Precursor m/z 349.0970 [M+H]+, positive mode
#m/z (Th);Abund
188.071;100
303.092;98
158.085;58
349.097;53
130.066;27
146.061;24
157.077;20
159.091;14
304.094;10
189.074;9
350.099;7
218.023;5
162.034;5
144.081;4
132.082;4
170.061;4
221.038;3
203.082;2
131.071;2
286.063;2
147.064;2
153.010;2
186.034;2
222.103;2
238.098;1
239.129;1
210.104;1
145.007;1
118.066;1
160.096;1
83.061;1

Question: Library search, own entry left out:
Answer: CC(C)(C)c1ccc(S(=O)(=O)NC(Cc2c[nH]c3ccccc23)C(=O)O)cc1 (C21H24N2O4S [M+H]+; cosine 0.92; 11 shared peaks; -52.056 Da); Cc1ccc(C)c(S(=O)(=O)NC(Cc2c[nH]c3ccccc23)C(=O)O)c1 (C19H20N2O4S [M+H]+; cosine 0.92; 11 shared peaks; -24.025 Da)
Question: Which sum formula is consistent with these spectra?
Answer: C15H16N4O4S
Question: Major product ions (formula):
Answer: 303.092 C14H15N4O2S+, 188.071 C11H10NO2+, 158.085 C10H10N2+
Question: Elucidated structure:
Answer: Cn1nccc1S(=O)(=O)NC(Cc1c[nH]c2ccccc12)C(=O)O
Question: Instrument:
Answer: Bruker timsTOF Pro 2
Question: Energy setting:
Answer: 20 eV
Question: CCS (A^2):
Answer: 172.7
